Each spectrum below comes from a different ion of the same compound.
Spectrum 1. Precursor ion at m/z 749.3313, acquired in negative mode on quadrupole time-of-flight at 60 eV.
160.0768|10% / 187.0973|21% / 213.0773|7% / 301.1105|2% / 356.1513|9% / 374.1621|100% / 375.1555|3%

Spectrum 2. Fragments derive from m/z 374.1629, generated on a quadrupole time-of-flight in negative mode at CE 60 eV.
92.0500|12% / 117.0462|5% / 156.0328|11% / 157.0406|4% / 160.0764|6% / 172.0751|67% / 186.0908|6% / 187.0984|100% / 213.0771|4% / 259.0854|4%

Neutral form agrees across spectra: 375.1693 from 749.3313 as [2M-H]-; 375.1702 from 374.1629 as [M-H]-.
{"formula": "C21H21N5O2", "fragments": "from the [M-H]- precursor, 187.0984 C10H11N4-, 172.0751 C11H10NO-, 160.0764 C10H10NO-, 117.0462 C7H5N2-, 92.0500 C6H6N-", "smiles": "CCc1n[nH]c(-c2ccccc2NC(=O)c2ccc(NC(=O)C3CC3)cc2)n1"}
